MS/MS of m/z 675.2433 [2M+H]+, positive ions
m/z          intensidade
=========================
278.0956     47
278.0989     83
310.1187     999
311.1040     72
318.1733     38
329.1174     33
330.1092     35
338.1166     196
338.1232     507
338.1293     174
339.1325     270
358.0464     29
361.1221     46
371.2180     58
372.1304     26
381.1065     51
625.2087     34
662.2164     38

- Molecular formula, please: C17H15N5O3
- Determine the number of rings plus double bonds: 13
- What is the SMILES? COC(=O)c1ccc(CNC(=O)c2ccc(-n3cnnn3)cc2)cc1
- What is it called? methyl 4-({[4-(1H-1,2,3,4-tetrazol-1-yl)phenyl]formamido}methyl)benzoate
- Instrument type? Bruker timsTOF Pro 2
- Collision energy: 20 eV
